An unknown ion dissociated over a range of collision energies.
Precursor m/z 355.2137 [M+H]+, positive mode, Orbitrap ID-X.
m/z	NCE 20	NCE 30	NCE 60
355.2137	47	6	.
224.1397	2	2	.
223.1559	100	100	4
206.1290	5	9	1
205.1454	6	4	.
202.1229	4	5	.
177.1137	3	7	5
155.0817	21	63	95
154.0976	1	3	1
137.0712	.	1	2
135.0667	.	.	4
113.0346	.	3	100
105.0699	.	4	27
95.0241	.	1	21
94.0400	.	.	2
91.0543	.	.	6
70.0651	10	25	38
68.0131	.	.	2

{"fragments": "223.1559 C11H19N4O+; 155.0817 C7H11N2O2+; 105.0699 C8H9+; 95.0241 C4H3N2O+; 70.0651 C4H8N+", "formula": "C20H26N4O2", "smiles": "CC(C)n1cnc(C(=O)NC2CCN(C(=O)CCc3ccccc3)C2)c1"}
